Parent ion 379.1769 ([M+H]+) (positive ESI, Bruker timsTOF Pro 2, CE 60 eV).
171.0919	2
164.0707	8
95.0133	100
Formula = C21H22N4O3
Rdbe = 13
Smiles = O=C(NCc1ccc(Cn2cccn2)cc1)C1CCCN1C(=O)c1ccco1
